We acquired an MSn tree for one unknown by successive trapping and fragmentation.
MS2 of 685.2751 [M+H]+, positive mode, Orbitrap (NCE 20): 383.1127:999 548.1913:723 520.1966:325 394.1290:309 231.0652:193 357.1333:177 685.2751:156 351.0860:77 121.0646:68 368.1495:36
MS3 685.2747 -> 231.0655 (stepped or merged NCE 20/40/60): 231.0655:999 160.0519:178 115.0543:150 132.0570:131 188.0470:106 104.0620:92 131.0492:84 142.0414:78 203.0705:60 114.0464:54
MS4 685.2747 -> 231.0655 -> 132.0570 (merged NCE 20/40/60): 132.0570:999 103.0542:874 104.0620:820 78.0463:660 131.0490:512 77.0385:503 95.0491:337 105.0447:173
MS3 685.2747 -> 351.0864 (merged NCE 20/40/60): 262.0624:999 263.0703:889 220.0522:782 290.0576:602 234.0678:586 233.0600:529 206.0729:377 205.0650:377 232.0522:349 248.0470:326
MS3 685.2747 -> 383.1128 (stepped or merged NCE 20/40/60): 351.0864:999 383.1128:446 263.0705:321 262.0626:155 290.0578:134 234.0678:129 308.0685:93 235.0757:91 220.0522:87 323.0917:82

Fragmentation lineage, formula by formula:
C38H41N2O10+ -(C25H30N2O6)-> C13H11O4+ -(C4H3O3)-> C9H8O+
C38H41N2O10+ -(C18H26N2O4)-> C20H15O6+
C38H41N2O10+ -(C17H22N2O3)-> C21H19O7+
1. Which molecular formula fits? C38H40N2O10
2. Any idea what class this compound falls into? Lignans, neolignans and related compounds > Aryltetralin lignans
3. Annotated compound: C38H40N2O10
4. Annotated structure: COc1cc(C2c3c(cc(OC)c(O)c3OC)C=C(C(=O)NCCc3ccc(O)cc3)C2C(=O)NCCc2ccc(O)cc2)cc(OC)c1O
